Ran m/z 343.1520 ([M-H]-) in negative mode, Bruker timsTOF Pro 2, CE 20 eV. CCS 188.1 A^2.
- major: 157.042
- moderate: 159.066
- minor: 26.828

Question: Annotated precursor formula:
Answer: C16H19N6O3-
Question: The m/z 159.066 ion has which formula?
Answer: C8H7N4-
Question: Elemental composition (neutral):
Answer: C16H20N6O3
Question: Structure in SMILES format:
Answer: COCCN1CCN(C(=O)Cc2ccc(-n3cnnn3)cc2)CC1=O
